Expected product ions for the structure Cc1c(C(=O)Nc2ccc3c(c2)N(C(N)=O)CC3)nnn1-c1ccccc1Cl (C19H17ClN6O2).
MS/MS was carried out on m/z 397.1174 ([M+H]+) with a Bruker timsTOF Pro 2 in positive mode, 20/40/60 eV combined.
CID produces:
397.1186:11 380.0917:39 352.0903:12 326.1063:27 199.0874:16 192.0220:20 164.0269:16 161.0718:12 153.0353:13 152.0269:100 138.0112:10 111.0002:20
